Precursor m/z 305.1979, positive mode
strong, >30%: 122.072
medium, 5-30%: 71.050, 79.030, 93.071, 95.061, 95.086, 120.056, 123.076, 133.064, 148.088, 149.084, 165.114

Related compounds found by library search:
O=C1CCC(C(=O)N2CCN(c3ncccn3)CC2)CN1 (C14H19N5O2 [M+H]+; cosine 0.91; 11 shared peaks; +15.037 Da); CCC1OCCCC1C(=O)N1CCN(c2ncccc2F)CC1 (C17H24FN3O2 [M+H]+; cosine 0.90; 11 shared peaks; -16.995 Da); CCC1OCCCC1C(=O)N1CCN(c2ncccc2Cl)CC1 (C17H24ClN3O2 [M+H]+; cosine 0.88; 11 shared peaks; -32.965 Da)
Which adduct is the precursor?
[M+H]+
Assigned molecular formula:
C16H24N4O2
Neutral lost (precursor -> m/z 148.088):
C8H15NO2
Identify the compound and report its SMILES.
c1cnc(N2CCN(C(=O)C3CCCOC3CC)CC2)cn1
Instrument:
Bruker timsTOF Pro 2
Energy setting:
60 eV
Collision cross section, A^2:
173.3
